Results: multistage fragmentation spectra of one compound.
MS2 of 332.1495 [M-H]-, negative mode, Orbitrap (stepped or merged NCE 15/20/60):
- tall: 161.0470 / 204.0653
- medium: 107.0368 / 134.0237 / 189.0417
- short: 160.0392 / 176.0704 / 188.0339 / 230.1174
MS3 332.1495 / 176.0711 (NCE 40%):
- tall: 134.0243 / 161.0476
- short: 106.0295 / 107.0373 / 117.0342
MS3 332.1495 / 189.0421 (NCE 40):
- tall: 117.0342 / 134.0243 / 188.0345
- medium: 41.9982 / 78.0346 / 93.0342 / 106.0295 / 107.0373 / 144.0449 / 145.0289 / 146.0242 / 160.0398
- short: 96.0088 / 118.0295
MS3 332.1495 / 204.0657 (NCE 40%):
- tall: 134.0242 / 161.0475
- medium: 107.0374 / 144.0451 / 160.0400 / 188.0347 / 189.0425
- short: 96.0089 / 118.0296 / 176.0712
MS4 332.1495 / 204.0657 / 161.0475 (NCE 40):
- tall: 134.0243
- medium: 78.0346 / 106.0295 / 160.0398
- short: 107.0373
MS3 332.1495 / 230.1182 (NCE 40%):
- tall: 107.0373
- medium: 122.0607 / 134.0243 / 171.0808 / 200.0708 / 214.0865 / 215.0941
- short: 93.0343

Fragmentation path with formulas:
C18H22NO5-, minus C8H12O3 gives C10H10NO2-
C18H22NO5-, minus C8H15O2 gives C10H7NO3-
C18H22NO5-, minus C7H12O2 gives C11H10NO3-, minus C2H3O gives C9H7NO2-
C18H22NO5-, minus C4H6O3 gives C14H16NO2-
Formula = C18H23NO5
Smiles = COc1ccc(NC(=O)C2CC(=O)OC23CCOC(C)(C)C3)cc1
